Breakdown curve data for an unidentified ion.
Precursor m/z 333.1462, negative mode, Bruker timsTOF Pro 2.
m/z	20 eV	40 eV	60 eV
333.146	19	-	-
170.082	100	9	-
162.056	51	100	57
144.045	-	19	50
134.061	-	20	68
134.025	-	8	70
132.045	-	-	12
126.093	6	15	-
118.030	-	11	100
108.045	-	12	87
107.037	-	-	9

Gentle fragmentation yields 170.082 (C8H12NO3-) as the main ion, while stronger fragmentation makes 118.030 (C7H4NO-) the main ion.
adduct: [M-H]-
fragments: 170.082 C8H12NO3-, 162.056 C9H8NO2-, 144.045 C9H6NO-, 134.061 C8H8NO-, 134.025 C7H4NO2-, 132.045 C8H6NO-, 126.093 C7H12NO-, 118.030 C7H4NO-
formula: C17H22N2O5
smiles: CC1Oc2ccccc2N(CCC(=O)NC(C(=O)O)C(C)C)C1=O
name: 3-methyl-2-[3-(2-methyl-3-oxo-3,4-dihydro-2H-1,4-benzoxazin-4-yl)propanamido]butanoic acid
